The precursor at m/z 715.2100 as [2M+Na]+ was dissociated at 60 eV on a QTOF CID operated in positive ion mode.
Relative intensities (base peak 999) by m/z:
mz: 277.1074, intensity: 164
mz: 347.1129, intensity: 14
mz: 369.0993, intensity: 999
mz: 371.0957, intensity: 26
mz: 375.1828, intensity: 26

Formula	C16H18N4O3S
